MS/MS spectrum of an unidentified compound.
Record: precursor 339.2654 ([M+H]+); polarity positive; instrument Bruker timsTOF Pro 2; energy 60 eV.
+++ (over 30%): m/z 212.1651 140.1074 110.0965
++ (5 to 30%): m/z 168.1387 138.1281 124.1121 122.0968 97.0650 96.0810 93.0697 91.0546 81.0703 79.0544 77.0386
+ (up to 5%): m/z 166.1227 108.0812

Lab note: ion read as [M+H]+, so M = 339.2654 - 1.0073 = 338.2581 Da.
Tolerance 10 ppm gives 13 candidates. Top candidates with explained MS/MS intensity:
C12H34N8OS +1.5 ppm, 22%
C19H34N2O3 +3.5 ppm, 100%
C17H31FN6 -3.8 ppm, 31%
C24H34O -8.4 ppm, 15%
m/z 212.1651 -> C12H22NO2+ (from C19H34N2O3); no match within C17H31FN6.
C19H34N2O3 accounts for the largest share of fragment intensity and is selected (+3.5 ppm, RDBE 4).
Fragment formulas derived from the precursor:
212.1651 C12H22NO2+, loss of C7H13NO
168.1387 C10H18NO+, loss of C9H17NO2
140.1074 C8H14NO+, loss of C11H21NO2
124.1121 C8H14N+, loss of C11H21NO3
122.0968 C8H12N+, loss of C11H23NO3
110.0965 C7H12N+, loss of C12H23NO3
97.0650 C6H9O+, loss of C13H26N2O2
Substructure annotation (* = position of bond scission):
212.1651 *C(C)N1CCC2(CC1)C(O)CC2OCC
What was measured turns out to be CCOC1CC(O)C12CCN(C(C)C(=O)N1CCCCCC1)CC2, i.e. C19H34N2O3.
